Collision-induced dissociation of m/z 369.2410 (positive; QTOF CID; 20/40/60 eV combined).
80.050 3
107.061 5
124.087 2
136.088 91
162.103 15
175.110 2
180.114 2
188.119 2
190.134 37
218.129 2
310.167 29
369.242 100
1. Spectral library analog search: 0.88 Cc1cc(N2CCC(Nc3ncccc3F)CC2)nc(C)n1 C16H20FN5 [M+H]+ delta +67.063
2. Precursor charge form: [M+H]+
3. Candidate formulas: C19H32F4O2 (-0.3 ppm), C17H37FN2OS2 (+1.6 ppm), C14H30F2N6O3 (-2.8 ppm), C20H28N6O (+3.4 ppm); 35 CHNOPSFCl formulas within 10 ppm
4. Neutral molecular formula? C20H28N6O
5. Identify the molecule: 6-{[1-(6-ethylpyrimidin-4-yl)piperidin-4-yl]amino}-N-propylpyridine-3-carboxamide
6. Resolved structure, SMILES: C(CC)NC(=O)c1ccc(NC2CCN(c3cc(CC)ncn3)CC2)nc1
